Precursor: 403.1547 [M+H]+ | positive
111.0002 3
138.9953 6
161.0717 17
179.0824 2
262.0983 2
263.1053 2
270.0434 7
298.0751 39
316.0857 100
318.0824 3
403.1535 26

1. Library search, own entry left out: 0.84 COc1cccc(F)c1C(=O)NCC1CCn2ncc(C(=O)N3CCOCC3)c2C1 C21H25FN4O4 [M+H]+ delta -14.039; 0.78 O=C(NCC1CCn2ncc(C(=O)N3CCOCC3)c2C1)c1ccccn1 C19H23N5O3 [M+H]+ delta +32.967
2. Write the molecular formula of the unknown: C20H23ClN4O3
3. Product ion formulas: 316.0857 C16H15ClN3O2+; 298.0751 C16H13ClN3O+; 161.0717 C9H9N2O+
4. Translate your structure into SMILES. C(NC(=O)c1cccc(Cl)c1)C1CCn2ncc(C(=O)N3CCOCC3)c2C1
5. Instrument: Bruker timsTOF Pro 2
6. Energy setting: 20/40/60 eV combined
7. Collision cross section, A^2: 195.2
